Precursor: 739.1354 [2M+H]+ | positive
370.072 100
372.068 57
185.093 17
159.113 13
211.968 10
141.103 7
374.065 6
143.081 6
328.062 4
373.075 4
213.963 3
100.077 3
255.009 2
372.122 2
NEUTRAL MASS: 369.0647
FORMULA: C16H17Cl2N3O3
PRECURSOR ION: C32H35Cl4N6O6+
FRAGMENTS: 370.072 C16H18Cl2N3O3+; 211.968 C9H4Cl2NO+; 185.093 C8H13N2O3+; 159.113 C7H15N2O2+; 141.103 C7H13N2O+
NAME: N-{[4-(3,5-dichloro-1H-indole-2-carbonyl)morpholin-2-yl]methyl}acetamide
SMILES: Clc1ccc2[nH]c(C(=O)N3CCOC(CNC(C)=O)C3)c(Cl)c2c1
INSTRUMENT: Bruker timsTOF Pro 2
COLLISION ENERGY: stepped 20/40/60 eV
CCS: 245.8
